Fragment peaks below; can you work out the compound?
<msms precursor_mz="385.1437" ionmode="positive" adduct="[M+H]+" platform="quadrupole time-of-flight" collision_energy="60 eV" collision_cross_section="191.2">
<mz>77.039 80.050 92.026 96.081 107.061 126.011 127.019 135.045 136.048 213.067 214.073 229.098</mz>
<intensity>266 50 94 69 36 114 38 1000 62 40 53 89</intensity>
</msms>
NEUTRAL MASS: 384.1353
PRECURSOR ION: C20H22ClN4O2+
FRAGMENTS: 126.011 C6H5ClN+, 96.081 C6H10N+, 77.039 C6H5+
DIAGNOSTIC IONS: 77.039 = phenyl
FORMULA: C20H21ClN4O2
GROUPS: methoxy; tertiary amine; benzene ring; pyridine; piperidine; aryl chloride
SMILES: COc1ccccc1-c1nc(C2CCN(Cc3ncccc3Cl)CC2)no1
